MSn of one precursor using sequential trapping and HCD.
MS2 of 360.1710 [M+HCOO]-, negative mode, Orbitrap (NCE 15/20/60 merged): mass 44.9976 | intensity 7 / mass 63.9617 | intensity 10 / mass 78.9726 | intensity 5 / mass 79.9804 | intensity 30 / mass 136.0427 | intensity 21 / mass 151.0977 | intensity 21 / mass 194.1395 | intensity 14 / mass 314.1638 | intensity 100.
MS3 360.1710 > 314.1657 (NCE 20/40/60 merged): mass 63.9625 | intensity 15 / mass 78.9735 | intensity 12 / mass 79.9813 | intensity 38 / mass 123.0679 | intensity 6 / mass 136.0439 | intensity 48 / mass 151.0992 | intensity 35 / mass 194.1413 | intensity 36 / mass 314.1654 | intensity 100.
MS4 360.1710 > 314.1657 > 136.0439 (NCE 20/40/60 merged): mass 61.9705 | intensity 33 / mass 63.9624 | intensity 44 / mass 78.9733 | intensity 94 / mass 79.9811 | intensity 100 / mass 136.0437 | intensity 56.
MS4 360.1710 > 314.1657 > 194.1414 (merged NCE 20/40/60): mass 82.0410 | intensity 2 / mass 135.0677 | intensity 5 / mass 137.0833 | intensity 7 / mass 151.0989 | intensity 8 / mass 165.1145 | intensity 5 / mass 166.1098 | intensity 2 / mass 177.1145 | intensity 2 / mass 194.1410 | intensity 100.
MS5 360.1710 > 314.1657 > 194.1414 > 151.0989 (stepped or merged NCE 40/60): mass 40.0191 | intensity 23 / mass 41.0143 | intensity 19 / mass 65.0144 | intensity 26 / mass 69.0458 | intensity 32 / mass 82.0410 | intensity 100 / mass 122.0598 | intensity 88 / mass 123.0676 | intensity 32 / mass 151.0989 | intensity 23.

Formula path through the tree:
C14H26N5O4S- -(CH2O2)-> C13H24N5O2S- -(C9H14N4)-> C4H10NO2S-
C14H26N5O4S- -(CH2O2)-> C13H24N5O2S- -(C4H8O2S)-> C9H16N5- -(C2H5N)-> C7H11N4-
formula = C13H25N5O2S
smiles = CCCCS(=O)(=O)NCCNc1cc(NCC)nc(C)n1
